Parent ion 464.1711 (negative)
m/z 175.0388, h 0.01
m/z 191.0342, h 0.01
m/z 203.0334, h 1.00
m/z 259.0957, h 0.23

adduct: [M-H]-
formula: C26H27NO7
precursor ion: C26H26NO7-
smiles: Cc1cc(=O)oc2c3c(cc(OCC(=O)NC(Cc4ccccc4)C(=O)O)c12)OC(C)(C)CC3
instrument: Orbitrap ID-X
collision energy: NCE 60
